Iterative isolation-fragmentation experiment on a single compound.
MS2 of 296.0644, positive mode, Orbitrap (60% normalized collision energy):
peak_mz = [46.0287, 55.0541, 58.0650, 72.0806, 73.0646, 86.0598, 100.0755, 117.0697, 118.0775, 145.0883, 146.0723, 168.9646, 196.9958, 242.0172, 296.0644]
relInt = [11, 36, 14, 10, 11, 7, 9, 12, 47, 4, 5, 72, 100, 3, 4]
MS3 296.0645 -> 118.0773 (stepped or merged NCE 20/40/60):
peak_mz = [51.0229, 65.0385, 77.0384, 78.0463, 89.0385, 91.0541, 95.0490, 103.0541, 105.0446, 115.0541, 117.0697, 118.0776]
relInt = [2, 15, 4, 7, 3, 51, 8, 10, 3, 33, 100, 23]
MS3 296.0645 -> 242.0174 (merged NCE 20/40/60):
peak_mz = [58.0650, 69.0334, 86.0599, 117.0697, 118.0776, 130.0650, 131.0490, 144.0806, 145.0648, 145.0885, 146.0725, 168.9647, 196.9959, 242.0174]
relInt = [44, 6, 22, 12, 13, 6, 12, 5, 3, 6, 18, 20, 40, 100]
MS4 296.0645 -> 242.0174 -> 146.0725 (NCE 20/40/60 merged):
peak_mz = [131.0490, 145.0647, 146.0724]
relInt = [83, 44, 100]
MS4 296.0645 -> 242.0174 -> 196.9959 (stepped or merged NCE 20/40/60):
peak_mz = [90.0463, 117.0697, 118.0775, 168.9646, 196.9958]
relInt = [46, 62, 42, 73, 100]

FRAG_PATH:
C14H19BrNO+ -(C5H9BrNO)-> C9H10+
C14H19BrNO+ -(C4H6)-> C10H13BrNO+ -(BrH3N)-> C10H10O+
C14H19BrNO+ -(C4H6)-> C10H13BrNO+ -(CH3NO)-> C9H10Br+
- Selected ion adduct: [M+H]+
- Assigned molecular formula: C14H18BrNO
- Proposed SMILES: CC1(C)COC(C(C)(C)c2ccc(Br)cc2)=N1
